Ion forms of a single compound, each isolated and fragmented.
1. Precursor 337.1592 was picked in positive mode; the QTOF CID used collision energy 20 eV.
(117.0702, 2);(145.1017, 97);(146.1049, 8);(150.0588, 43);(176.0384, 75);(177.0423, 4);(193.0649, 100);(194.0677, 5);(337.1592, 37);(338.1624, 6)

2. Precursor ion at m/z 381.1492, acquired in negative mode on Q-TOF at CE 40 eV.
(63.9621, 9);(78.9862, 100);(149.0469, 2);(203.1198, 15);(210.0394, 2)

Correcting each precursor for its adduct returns 336.1519 from 337.1592 as [M+H]+; 336.1510 from 381.1492 as [M+HCOO]-.
Elemental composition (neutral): C17H24N2O3S
Key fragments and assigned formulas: from the [M+HCOO]- precursor, 203.1198 C12H15N2O-, 78.9862 CH3O2S-, 63.9621 O2S-
What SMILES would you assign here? CC1CCC(NC(=O)N2CCC(S(C)(=O)=O)C2)c2ccccc21
